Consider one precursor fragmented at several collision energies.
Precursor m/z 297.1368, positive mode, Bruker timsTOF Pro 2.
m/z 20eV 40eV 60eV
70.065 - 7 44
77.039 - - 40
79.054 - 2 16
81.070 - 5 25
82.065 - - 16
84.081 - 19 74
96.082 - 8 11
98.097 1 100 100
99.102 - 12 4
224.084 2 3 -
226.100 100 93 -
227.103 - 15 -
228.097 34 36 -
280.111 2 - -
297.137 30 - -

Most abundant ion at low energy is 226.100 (C12H17ClNO+); at high energy it is 98.097 (C6H12N+).
adduct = [M+H]+
fragments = 226.100 C12H17ClNO+, 98.097 C6H12N+, 96.082 C6H10N+, 84.081 C5H10N+, 82.065 C5H8N+, 81.070 C6H9+, 79.054 C6H7+, 77.039 C6H5+
formula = C15H21ClN2O2
smiles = CC(N)C(=O)N1CCCC(COc2ccccc2Cl)C1
